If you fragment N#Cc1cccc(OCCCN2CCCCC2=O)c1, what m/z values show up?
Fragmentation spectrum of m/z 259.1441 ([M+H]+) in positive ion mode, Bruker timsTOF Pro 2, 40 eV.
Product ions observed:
70.0648:32[C4H8N+] 82.0646:27[C5H8N+] 84.0803:999[C5H10N+] 112.0758:362[C6H10NO+] 112.1121:59[C7H14N+] 140.1072:133[C8H14NO+]
